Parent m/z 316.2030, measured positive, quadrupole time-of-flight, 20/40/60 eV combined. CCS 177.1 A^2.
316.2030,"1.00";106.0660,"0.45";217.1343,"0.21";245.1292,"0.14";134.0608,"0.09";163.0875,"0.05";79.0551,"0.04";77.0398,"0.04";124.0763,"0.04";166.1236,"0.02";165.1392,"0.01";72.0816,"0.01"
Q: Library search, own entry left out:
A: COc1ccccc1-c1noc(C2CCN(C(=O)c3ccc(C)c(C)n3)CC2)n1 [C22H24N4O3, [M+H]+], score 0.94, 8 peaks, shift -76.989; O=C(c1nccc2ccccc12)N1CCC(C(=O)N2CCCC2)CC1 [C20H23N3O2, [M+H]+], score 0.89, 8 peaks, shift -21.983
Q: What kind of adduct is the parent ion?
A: [M+H]+
Q: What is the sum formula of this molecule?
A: C18H25N3O2
Q: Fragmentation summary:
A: 245.1292 C14H17N2O2+; 217.1343 C13H17N2O+; 106.0660 C7H8N+
Q: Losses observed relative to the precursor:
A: C4H9N (pyrrolidine) to 245.1292
Q: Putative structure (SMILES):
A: CCc1ccnc(C(=O)N2CCC(C(=O)N3CCCC3)CC2)c1
